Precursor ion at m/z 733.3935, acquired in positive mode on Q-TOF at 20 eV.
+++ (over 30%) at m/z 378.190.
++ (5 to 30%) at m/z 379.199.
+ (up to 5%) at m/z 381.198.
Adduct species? [2M+Na]+. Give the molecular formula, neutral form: C19H25N5O2.
